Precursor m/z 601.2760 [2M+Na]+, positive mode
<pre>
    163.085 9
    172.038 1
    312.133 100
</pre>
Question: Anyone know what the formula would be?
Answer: C15H19N3O3
Question: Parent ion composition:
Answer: C30H38N6NaO6+
Question: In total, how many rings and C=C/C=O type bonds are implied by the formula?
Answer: 8
Question: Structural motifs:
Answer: amide; methoxy; benzene ring
Question: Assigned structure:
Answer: CCC(CC)C(=O)Nc1nonc1-c1ccc(OC)cc1
Question: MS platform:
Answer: Bruker timsTOF Pro 2
Question: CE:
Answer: 20/40/60 eV combined
Question: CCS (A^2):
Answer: 259.2
